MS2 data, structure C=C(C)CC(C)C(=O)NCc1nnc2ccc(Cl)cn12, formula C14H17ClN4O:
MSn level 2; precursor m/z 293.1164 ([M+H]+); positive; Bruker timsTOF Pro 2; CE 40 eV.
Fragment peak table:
83.0866|6 C6H11+
99.9954|3
111.0813|4 C7H11O+
111.9957|13
127.0065|15
128.0140|4
129.0214|4
154.0174|93 C6H5ClN3+
166.0174|100 C7H5ClN3+
180.0331|5
181.0306|13
183.0436|14 C7H8ClN4+
